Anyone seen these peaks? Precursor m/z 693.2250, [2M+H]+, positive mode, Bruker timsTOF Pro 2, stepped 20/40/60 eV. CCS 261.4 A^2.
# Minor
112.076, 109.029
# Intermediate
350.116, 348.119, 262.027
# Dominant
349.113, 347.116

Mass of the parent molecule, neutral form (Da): 346.1084
Which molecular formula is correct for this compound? C18H19ClN2O3
Interpreted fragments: 347.116 C18H20ClN2O3+, 262.027 C13H9ClNO3+
Annotated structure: Cc1occc1C(=O)Nc1ccc(C(=O)N2CCCCC2)c(Cl)c1
